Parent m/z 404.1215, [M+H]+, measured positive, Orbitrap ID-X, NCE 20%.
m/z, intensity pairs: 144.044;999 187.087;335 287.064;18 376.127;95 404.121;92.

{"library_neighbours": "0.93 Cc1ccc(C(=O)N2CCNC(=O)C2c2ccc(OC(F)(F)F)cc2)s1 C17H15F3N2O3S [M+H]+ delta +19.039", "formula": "C20H16F3N3O3", "precursor_ion": "C20H17F3N3O3+", "fragments": "376.127 C19H17F3N3O2+; 187.087 C11H11N2O+; 144.044 C9H6NO+", "smiles": "O=C1NCCN(C(=O)c2ccc3cc[nH]c3c2)C1c1ccc(OC(F)(F)F)cc1"}
